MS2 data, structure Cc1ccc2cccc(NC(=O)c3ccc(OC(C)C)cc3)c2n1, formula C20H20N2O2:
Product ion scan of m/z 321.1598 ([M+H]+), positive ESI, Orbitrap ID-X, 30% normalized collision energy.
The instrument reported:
* 121.0283;100.0 [C7H5O2+]
* 163.0755;86.4 [C10H11O2+]
* 303.1507;2.5 [C20H19N2O+]
